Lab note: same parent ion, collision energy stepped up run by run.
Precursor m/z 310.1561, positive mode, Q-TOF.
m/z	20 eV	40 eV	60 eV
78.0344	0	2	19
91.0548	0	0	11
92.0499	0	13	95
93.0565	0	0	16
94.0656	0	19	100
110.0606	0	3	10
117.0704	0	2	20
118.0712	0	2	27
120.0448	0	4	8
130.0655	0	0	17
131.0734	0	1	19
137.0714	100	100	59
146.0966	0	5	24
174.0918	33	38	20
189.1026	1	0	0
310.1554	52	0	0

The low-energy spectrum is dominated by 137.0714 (C7H9N2O+), the high-energy spectrum by 94.0656 (C6H8N+).
Ion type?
[M+H]+
Which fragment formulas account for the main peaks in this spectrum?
174.0918 C11H12NO+, 146.0966 C10H12N+, 137.0714 C7H9N2O+, 131.0734 C9H9N+, 130.0655 C9H8N+, 117.0704 C9H9+, 94.0656 C6H8N+, 92.0499 C6H6N+
What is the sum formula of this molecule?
C18H19N3O2
Which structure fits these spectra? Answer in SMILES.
Cc1ccc(C(=O)NC(C)c2ccc3c(c2)CC(=O)N3C)cn1
